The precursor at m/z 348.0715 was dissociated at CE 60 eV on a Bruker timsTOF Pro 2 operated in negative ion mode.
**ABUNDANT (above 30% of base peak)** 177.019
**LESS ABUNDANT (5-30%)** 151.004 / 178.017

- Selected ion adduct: [M-H]-
- Which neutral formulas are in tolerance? C17H16FNO4S (+1.1 ppm), C15H18F3NOS2 (+1.7 ppm), C11H17FN5O3PS (+4.0 ppm), C18H17F2NS2 (+5.0 ppm), C10H16F4N3O4P (-7.7 ppm); 97 CHNOPSFCl formulas within 10 ppm
- MolecularFormula: C17H16FNO4S
- Assign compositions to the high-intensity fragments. 177.019 C10H6FS-
- What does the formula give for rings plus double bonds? 10
- What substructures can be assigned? carboxylic acid; amide; benzene ring; morpholine; thiophene; aryl fluoride
- SMILES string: c1cc(F)ccc1-c1ccc(C(=O)N2CCOC(CC(=O)O)C2)s1
